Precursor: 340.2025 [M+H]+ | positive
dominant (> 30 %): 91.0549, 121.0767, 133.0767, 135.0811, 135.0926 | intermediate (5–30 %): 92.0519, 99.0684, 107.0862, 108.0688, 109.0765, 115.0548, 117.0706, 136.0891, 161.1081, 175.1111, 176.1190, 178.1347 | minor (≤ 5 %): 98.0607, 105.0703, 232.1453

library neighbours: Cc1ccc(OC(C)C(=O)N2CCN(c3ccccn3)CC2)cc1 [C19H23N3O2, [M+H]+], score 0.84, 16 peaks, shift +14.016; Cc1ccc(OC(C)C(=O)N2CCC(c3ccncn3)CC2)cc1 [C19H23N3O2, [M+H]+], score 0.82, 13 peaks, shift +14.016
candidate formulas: C20H25N3O2 (+1.6 ppm), C17H26FN3O3 (-1.8 ppm), C14H27F2N3O4 (-5.1 ppm), C13H30FN5S2 (+7.5 ppm); 29 CHNOPSFCl formulas within 10 ppm
formula: C20H25N3O2
groups: amide, benzene ring, pyridine, piperazine
smiles: Cc1cccc(OC(C)C(=O)N2CCN(c3cccc(C)n3)CC2)c1
instrument: Bruker timsTOF Pro 2
collision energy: 40 eV
ccs: 177.1
